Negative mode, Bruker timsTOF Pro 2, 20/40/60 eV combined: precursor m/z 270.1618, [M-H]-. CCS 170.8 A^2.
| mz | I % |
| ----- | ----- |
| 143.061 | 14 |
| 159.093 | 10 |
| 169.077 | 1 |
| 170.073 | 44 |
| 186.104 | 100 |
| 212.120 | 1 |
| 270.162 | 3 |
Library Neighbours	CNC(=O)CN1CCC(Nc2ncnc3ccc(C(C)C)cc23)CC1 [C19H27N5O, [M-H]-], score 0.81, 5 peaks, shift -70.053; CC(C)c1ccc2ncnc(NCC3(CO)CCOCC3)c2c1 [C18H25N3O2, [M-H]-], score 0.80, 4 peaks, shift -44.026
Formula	C16H21N3O
Rdbe	8
Name	(1s,3r)-1-methyl-3-{[6-(propan-2-yl)quinazolin-4-yl]amino}cyclobutan-1-ol
Smiles	CC(C)c1ccc2ncnc(NC3CC(C)(O)C3)c2c1
